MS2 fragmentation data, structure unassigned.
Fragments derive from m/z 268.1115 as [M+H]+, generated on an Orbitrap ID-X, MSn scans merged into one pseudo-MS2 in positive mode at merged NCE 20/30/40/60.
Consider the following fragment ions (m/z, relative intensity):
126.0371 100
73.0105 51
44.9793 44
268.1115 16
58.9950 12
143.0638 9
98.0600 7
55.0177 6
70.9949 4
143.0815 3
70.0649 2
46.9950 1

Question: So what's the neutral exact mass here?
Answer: 267.1041
Question: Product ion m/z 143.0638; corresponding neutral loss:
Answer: C6H7NO2
Question: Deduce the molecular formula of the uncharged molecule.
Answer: C12H17N3O2S
Question: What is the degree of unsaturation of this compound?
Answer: 6
Question: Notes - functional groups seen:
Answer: amide; lactam; thiazole
Question: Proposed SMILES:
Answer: Cc1cnc(C(C)NC(=O)C2CCCC(=O)N2)s1
